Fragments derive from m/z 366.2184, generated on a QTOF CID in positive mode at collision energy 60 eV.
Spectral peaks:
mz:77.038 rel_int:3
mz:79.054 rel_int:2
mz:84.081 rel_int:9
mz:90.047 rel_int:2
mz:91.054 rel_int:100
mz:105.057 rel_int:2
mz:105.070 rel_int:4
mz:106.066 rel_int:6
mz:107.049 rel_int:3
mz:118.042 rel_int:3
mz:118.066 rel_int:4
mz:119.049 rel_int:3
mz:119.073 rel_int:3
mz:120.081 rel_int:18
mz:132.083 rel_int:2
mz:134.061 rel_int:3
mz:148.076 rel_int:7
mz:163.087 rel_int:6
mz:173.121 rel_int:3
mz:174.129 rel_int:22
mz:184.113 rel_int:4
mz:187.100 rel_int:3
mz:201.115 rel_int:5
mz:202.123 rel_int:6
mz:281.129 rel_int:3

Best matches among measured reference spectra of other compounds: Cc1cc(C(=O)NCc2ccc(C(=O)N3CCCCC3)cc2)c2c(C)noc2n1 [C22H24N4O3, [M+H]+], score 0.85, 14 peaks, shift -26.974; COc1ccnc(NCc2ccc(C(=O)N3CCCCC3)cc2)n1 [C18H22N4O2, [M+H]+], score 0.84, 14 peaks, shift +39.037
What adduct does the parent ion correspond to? [M+H]+
Provide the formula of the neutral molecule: C22H27N3O2
Key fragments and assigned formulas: 174.129 C12H16N+; 120.081 C8H10N+; 91.054 C7H7+
Detected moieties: amide, aniline nitrogen, benzene ring, piperidine
Q: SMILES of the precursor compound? CN(C)c1cccc(C(=O)NCc2ccc(C(=O)N3CCCCC3)cc2)c1
